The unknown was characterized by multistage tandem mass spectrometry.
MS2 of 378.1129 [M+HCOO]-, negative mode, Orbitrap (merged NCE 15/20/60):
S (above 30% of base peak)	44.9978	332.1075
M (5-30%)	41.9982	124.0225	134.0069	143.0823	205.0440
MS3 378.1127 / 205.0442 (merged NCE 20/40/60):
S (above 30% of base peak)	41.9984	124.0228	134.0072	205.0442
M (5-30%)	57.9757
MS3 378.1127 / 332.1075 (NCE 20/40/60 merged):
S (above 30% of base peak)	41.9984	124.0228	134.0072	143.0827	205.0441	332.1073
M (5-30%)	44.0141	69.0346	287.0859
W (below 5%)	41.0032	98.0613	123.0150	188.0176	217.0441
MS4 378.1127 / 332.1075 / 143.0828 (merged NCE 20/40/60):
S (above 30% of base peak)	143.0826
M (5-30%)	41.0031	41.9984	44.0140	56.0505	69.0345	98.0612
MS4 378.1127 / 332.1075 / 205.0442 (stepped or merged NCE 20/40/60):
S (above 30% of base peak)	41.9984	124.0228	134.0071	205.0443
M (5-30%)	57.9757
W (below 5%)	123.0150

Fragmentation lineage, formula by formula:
C17H20N3O5S-, minus C7H11NO4 gives C10H9N2OS-
C17H20N3O5S-, minus CH2O2 gives C16H18N3O3S-, minus C10H7NOS gives C6H11N2O2-
C17H20N3O5S-, minus CH2O2 gives C16H18N3O3S-, minus C6H9NO2 gives C10H9N2OS-
Formula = C16H19N3O3S
Smiles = C(Cc1nc2ccccc2s1)C(=O)N1CCC(O)(C(N)=O)CC1
